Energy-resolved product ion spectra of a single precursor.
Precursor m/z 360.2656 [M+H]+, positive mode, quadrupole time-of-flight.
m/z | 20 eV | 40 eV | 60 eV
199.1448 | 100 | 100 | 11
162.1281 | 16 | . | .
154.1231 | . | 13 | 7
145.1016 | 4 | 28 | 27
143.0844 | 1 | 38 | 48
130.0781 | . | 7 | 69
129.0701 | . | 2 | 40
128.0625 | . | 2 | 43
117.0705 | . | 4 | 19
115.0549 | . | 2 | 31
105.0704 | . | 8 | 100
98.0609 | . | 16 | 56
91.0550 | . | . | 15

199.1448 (C10H19N2O2+) dominates at low energy and 105.0704 (C8H9+) at high energy.
Fragments	199.1448 C10H19N2O2+; 162.1281 C11H16N+; 154.1231 C9H16NO+; 145.1016 C11H13+; 143.0844 C11H11+; 130.0781 C10H10+; 129.0701 C10H9+; 128.0625 C10H8+
Formula	C21H33N3O2
Name	3-[(4-methylphenyl)methyl]-N-{[4-(2-methylpropyl)morpholin-2-yl]methyl}azetidine-1-carboxamide
Smiles	Cc1ccc(CC2CN(C(=O)NCC3CN(CC(C)C)CCO3)C2)cc1
